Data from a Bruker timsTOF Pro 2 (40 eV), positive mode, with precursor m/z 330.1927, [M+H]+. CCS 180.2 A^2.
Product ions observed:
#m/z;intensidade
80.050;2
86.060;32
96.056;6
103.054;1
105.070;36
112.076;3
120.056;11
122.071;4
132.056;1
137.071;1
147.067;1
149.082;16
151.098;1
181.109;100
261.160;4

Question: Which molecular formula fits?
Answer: C17H23N5O2
Question: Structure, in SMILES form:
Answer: C(C(=O)NCc1ccccc1C)N1CC(OC)CC1c1ncn[nH]1
